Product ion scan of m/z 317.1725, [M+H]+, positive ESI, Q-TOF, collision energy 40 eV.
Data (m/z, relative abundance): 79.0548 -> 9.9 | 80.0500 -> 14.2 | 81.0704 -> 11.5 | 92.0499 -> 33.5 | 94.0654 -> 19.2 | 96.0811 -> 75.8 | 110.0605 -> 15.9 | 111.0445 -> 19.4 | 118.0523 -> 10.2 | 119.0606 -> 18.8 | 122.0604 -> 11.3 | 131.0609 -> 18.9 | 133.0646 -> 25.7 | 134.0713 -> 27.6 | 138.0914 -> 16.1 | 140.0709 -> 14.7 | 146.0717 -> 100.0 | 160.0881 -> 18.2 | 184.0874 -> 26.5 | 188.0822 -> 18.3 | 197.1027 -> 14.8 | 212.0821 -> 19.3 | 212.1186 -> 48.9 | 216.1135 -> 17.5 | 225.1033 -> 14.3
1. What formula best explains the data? C15H20N6O2
2. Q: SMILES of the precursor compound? CNC(=O)CC1(O)CCCN(c2nnnn2-c2ccccc2)C1
